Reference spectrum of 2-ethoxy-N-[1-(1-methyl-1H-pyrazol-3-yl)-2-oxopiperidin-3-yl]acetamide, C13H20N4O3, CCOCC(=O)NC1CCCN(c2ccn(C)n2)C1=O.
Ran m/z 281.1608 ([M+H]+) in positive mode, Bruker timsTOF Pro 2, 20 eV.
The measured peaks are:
98.072 7 C4H8N3+
110.072 6 C5H8N3+
150.103 62 C8H12N3+
162.103 6 C9H12N3+
178.098 6 C9H12N3O+
179.130 28 C9H15N4+
195.125 4 C9H15N4O+
207.124 100 C10H15N4O+
235.120 22 C11H15N4O2+
236.132 5
263.151 17 C13H19N4O2+
281.161 81 C13H21N4O3+
